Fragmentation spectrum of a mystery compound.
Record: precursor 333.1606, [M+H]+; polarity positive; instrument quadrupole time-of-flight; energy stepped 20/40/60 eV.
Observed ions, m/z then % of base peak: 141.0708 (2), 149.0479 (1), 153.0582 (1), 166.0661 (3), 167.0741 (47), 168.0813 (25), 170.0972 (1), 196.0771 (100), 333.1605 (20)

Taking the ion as [M+H]+, the neutral mass is 333.1606 - 1.0073 = 332.1533 Da.
53 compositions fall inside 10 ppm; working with C21H20N2O2 (+2.5 ppm; RDBE 13).
Top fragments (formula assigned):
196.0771 C13H10NO+, loss of C8H11NO
168.0813 C12H10N+, loss of C9H11NO2
167.0741 C12H9N+, loss of C9H12NO2
166.0661 C12H8N+, loss of C9H13NO2
Fragmentation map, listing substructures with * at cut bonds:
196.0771 *C(=O)c1cccc(-c2ccccn2)c1C
168.0813 *c1cccc(-c2ccccn2)c1C
167.0741 *c1cccc(-c2ccccn2)c1C
166.0661 *c1cccc(-c2ccccn2)c1C
The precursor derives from N-(2-methoxy-5-methylphenyl)-2-methyl-3-(pyridin-2-yl)benzamide (C21H20N2O2), SMILES COc1ccc(C)cc1NC(=O)c1cccc(-c2ccccn2)c1C.
